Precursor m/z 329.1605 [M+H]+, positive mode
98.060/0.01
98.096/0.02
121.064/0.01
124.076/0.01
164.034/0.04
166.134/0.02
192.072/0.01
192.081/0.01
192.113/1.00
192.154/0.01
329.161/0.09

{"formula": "C17H20N4O3", "precursor_ion": "C17H21N4O3+", "smiles": "c1cc2c(cc1NC(=O)N1CCC(Cn3cccn3)CC1)OCO2", "instrument": "Orbitrap ID-X", "collision_energy": "NCE 20%"}
